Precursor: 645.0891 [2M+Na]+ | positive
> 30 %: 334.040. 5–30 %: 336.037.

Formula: C13H14ClN3O2S
Instrument: Bruker timsTOF Pro 2
Collision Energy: 40 eV
Ccs: 251.9
